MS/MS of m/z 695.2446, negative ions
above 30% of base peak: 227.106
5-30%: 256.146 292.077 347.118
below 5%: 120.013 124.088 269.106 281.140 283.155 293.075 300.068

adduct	[2M-H]-
neutral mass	348.1256
formula	C16H20N4O3S
fragments	347.118 C16H19N4O3S-
smiles	Cn1nc(C)c(C)c1NC(=O)c1cccc(S(=O)(=O)NC2CC2)c1
instrument	Bruker timsTOF Pro 2
collision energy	60 eV
ccs	249.8
